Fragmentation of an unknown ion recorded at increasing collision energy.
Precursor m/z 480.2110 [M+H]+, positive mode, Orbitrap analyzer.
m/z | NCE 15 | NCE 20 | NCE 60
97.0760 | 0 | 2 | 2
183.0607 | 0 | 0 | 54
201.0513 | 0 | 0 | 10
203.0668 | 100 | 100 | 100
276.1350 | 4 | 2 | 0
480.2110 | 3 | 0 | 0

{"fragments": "203.0668 C13H9F2+, 183.0607 C13H8F+", "formula": "C27H27F2N3O3", "smiles": "COC(=O)c1ccccc1NC(=O)CN1CCN(C(c2ccc(F)cc2)c2ccc(F)cc2)CC1"}
